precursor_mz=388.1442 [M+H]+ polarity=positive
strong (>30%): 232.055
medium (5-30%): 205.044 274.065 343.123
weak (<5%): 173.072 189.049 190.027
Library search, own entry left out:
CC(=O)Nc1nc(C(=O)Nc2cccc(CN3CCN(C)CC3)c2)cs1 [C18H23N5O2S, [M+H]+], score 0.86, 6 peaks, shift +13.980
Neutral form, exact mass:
387.1365
State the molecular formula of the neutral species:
C18H21N5O3S
Can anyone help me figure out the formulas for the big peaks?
343.123 C17H19N4O2S+, 274.065 C13H12N3O2S+, 232.055 C11H10N3OS+, 205.044 C10H9N2OS+, 173.072 C10H9N2O+
What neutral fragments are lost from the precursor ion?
CH3NO (formamide (or NH3 + CO)) to 343.123
Predicted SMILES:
CC(=O)Nc1nc(C(=O)Nc2cccc(CN3CCCC3C(N)=O)c2)cs1
Instrument:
Bruker timsTOF Pro 2
Collision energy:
40 eV
Collision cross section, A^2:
195.0
